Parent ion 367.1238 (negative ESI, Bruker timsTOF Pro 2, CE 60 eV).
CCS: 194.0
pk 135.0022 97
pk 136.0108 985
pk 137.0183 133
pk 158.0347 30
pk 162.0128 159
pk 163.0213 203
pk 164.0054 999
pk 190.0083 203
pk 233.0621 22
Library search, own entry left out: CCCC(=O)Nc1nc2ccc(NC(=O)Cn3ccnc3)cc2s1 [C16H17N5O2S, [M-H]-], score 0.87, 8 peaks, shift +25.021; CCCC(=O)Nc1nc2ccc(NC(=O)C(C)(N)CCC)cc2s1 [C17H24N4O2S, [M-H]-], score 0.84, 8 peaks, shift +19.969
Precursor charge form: [M-H]-
Neutral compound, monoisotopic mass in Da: 368.1307
Which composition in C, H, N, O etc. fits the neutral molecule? C19H20N4O2S
Structure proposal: CCCC(=O)Nc1nc2ccc(NC(=O)Cc3cnccc3C)cc2s1
Compound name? N-{6-[2-(4-methylpyridin-3-yl)acetamido]-1,3-benzothiazol-2-yl}butanamide
